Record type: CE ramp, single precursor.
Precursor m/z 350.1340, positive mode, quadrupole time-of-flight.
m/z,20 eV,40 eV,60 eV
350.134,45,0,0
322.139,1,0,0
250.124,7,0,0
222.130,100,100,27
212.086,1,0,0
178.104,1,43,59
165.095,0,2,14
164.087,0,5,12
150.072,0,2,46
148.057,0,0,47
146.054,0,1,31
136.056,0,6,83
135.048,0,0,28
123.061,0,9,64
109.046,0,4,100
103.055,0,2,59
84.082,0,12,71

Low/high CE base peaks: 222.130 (C13H17FNO+) / 109.046 (C7H6F+).
By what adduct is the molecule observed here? [M+H]+
Fragment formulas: 222.130 C13H17FNO+, 178.104 C11H13FN+, 164.087 C10H11FN+, 150.072 C9H9FN+, 148.057 C9H7FN+, 146.054 C10H7F+, 136.056 C8H7FN+, 123.061 C8H8F+
MolecularFormula: C17H20FN3O2S
What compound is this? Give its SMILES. CC1CN(C(C)C(=O)Nc2nccs2)CC(c2ccc(F)cc2)O1
